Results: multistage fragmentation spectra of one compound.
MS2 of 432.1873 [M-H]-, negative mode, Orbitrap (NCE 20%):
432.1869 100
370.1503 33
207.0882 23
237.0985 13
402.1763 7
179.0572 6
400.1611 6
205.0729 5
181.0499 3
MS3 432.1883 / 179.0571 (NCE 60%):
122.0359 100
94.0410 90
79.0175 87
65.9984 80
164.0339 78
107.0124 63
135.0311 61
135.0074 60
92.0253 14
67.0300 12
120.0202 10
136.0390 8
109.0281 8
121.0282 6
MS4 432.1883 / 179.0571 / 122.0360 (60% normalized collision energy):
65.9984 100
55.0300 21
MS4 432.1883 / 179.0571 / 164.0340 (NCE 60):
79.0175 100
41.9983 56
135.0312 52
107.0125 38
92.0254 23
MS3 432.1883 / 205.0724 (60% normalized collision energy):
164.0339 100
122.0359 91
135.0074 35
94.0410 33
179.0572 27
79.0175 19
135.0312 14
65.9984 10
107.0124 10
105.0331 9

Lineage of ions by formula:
C20H26N5O6-, minus C13H19NO4 gives C7H7N4O2-, minus C2H3NO gives C5H4N3O-
C20H26N5O6-, minus C13H19NO4 gives C7H7N4O2-, minus CH3 gives C6H4N4O2-
C20H26N5O6-, minus C11H17NO4 gives C9H9N4O2-
What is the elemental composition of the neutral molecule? C20H27N5O6. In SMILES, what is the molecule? COCCn1c(NC(CO)c2ccc(OC)c(OC)c2)nc2c1c(=O)n(C)c(=O)n2C. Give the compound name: Sdz mks 492.
